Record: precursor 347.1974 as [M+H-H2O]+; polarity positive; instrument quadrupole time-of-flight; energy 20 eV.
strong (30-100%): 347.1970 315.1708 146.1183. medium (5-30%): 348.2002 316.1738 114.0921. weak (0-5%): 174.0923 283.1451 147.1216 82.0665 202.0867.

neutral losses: CH4O (methanol) to 315.1708
formula: C19H28N2O5
smiles: COc1cc(C(=O)N2CCN(C(=O)OC(C)(C)C)CC2)cc(OC)c1C
